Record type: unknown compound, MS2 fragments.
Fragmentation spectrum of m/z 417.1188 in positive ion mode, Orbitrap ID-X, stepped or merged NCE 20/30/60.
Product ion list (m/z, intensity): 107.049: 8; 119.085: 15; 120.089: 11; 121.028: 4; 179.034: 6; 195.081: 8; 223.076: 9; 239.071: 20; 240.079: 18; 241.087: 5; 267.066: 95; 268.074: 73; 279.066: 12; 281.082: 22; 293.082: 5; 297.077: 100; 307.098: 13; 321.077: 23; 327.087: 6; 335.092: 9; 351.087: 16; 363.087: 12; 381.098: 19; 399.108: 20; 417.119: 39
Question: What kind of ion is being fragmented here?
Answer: [M+H]+
Question: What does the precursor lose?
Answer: H2O (water) to 399.108; H4O2 (two waters) to 381.098
Question: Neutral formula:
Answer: C21H20O9
Question: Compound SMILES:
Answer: c1cc2c(=O)c(-c3ccc(O)cc3)coc2c(C2OC(CO)C(O)C(O)C2O)c1O
Question: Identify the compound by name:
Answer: Puerarin
Question: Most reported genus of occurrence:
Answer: Pueraria
